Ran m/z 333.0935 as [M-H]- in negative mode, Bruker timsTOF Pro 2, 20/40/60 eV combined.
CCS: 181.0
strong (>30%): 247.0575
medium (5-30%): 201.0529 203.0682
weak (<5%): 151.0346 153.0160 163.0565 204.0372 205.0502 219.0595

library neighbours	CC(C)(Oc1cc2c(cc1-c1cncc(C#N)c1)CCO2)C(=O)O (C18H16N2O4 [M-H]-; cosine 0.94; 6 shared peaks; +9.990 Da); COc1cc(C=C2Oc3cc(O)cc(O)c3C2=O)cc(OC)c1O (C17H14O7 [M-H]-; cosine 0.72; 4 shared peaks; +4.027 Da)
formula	C18H16F2O4
smiles	CC(C)(Oc1cc2c(cc1-c1ccc(F)c(F)c1)CCO2)C(=O)O
